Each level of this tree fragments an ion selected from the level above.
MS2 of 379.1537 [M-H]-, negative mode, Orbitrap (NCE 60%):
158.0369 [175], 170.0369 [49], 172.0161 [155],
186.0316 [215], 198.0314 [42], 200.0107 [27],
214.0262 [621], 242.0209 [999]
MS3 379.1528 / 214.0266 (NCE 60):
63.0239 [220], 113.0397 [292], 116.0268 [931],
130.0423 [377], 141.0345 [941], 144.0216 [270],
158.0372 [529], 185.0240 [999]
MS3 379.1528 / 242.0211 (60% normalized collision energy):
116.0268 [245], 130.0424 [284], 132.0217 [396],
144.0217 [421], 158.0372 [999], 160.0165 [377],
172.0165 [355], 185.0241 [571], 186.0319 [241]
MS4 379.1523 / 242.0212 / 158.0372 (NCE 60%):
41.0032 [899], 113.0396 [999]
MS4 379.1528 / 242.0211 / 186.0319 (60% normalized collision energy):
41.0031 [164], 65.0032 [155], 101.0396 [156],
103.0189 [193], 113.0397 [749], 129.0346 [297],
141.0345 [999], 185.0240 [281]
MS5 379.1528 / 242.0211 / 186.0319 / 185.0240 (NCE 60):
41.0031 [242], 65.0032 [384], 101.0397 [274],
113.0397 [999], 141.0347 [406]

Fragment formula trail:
C23H23O5-, minus C11H17O gives C12H6O4-
C23H23O5-, minus C10H17 gives C13H6O5-, minus C2O2 gives C11H6O3-, minus H gives C11H5O3-
Molecular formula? C23H24O5. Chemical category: Organoheterocyclic compounds > Benzopyrans > 1-benzopyrans. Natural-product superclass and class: Shikimates and Phenylpropanoids / Xanthones / Plant xanthones. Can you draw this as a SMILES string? CC(C)=CCCC(C)=CCOc1ccc2oc3cc(O)cc(O)c3c(=O)c2c1. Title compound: 7-[(2E)-3,7-dimethylocta-2,6-dienoxy]-1,3-dihydroxyxanthen-9-one.
